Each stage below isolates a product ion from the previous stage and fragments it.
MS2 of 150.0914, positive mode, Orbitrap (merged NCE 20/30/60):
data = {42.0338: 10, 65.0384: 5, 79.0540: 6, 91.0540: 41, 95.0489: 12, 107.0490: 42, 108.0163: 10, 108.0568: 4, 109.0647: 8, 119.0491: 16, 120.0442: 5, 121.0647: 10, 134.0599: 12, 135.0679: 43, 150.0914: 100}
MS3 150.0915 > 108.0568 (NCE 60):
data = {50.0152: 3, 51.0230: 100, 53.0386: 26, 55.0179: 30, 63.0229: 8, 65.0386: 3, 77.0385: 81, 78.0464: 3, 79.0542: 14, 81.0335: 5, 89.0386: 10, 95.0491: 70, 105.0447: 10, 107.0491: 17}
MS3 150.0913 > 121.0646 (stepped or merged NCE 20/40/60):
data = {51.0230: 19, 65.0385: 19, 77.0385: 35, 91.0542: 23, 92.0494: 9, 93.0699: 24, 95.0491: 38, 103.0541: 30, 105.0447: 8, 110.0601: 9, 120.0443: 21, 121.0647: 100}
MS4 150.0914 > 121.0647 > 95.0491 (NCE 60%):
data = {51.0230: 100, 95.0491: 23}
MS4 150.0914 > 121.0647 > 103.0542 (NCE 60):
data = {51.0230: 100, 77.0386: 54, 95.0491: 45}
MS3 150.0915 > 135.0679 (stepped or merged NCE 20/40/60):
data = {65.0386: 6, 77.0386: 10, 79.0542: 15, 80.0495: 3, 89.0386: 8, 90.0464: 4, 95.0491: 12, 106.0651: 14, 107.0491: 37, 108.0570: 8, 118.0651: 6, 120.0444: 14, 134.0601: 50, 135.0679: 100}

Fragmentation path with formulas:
C9H12NO+ -(C2H4N)-> C7H8O+
C9H12NO+ -(CH3N)-> C8H9O+ -(C2H2)-> C6H7O+
C9H12NO+ -(CH3N)-> C8H9O+ -(H2O)-> C8H7+
C9H12NO+ -(CH3)-> C8H9NO+
Precursor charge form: [M+H-H2O]+. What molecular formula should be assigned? C9H13NO2. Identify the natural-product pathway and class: Alkaloids > Tyrosine alkaloids > Phenylethylamines. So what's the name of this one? (-)-Synephrine. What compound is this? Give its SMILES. C(O)(CNC)c1ccc(O)cc1.
